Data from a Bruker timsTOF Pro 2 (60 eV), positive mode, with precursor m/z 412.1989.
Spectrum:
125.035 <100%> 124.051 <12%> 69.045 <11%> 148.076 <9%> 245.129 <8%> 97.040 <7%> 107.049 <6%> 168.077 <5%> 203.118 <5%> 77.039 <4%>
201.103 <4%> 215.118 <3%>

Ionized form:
[M+H]+
Anyone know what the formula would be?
C21H25N5O4
Top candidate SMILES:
COc1cccc(-n2nc(C)c(C3COCCN3C(=O)c3cn(C)c(=O)[nH]3)c2C)c1
